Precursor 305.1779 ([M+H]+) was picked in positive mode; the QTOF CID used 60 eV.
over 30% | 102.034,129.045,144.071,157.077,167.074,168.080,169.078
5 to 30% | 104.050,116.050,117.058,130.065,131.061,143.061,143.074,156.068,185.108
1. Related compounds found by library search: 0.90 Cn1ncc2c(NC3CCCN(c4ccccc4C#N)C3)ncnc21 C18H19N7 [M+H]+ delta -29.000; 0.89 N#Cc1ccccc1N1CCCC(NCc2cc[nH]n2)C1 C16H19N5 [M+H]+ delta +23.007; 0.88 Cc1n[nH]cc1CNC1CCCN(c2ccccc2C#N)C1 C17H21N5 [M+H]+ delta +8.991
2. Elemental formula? C16H21FN4O
3. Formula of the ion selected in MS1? C16H22FN4O+
4. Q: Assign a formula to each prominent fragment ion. 169.078 C8H10FN2O+; 168.080 C12H10N+; 144.071 C6H9FN2O+; 129.045 C5H6FN2O+; 102.034 C7H4N+
5. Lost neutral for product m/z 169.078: C8H12N2
6. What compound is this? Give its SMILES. N#Cc1ccccc1N1CCCC(NC(=O)NCCCF)C1
